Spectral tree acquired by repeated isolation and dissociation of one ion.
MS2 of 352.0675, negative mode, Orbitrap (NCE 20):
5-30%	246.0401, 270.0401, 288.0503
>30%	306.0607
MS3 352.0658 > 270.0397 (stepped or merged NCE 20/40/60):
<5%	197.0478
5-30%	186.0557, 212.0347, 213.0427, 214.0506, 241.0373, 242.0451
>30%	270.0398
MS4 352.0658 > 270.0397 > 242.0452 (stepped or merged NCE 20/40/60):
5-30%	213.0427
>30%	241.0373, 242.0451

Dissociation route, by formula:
C15H14NO9- -(CH6O4)-> C14H8NO5- -(CO)-> C13H8NO4-
Adduct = [M+HCOO]-
Formula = C14H13NO7
Class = Organoheterocyclic compounds > Quinolines and derivatives > Benzoquinolines
Smiles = O=C1NC2C(=CC(O)C(O)C2O)c2cc3c(c(O)c21)OCO3
Name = Narciclasine
Main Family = Amaryllidaceae
